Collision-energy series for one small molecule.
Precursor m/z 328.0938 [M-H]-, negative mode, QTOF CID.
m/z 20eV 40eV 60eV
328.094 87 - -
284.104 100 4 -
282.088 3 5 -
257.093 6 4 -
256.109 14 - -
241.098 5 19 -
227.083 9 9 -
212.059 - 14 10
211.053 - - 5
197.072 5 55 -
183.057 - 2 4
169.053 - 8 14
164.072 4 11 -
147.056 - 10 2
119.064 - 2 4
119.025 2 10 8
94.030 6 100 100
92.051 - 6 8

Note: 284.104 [C15H14N3O3-] is the top peak at low CE, replaced by 94.030 [C5H4NO-] once the energy is high.
Molecular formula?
C16H15N3O5
Molecule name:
2-{[4-(4-methoxypyridine-2-amido)phenyl]formamido}acetic acid
Any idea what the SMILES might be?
COc1ccnc(C(=O)Nc2ccc(C(=O)NCC(=O)O)cc2)c1
